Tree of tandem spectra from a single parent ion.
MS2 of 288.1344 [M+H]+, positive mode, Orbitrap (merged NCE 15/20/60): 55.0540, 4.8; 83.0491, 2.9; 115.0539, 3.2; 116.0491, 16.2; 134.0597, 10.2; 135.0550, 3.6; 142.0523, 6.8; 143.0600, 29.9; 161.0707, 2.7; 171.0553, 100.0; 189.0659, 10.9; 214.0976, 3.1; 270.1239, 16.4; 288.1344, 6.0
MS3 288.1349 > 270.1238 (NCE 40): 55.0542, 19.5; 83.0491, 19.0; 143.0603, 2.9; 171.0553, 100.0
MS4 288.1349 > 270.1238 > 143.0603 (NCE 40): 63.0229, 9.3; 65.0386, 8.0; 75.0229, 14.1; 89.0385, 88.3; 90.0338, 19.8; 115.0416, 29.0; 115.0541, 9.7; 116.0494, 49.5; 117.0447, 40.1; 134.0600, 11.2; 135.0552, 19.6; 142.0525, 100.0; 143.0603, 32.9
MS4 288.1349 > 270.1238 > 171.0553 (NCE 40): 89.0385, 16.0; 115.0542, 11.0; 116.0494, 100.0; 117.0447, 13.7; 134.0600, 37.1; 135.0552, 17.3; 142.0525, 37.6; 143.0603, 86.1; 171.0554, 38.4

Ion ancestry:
C15H18N3O3+ -(H2O)-> C15H16N3O2+ -(C6H9NO2)-> C9H7N2+
C15H18N3O3+ -(H2O)-> C15H16N3O2+ -(C5H9NO)-> C10H7N2O+
FORMULA	C15H17N3O3
SMILES	CC(NC(=O)c1ccc(-n2cccn2)cc1)C(C)C(=O)O
NAME	2-methyl-3-{[4-(1H-pyrazol-1-yl)phenyl]formamido}butanoic acid
